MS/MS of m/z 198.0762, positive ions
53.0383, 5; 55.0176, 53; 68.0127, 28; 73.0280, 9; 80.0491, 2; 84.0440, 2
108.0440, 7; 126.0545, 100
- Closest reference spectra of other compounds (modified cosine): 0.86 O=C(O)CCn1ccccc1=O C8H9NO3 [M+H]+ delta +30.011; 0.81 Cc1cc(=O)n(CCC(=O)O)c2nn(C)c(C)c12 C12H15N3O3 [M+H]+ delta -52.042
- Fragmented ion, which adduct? [M+H]+
- Which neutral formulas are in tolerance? C9H11NO4 (+0.6 ppm), C7H13F2NOS (+1.7 ppm)
- Molecular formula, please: C9H11NO4
- Assign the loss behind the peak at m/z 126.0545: C3H4O2
- What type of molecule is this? Organoheterocyclic compounds > Pyridines and derivatives
- Tentative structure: Cc1cc(O)cc(=O)n1CCC(=O)O
- Chemical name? 3-(4-hydroxy-6-methyl-2-oxo-1,2-dihydropyridin-1-yl)propanoic acid
- MS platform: Orbitrap ID-X
- CE: 60% (normalized)
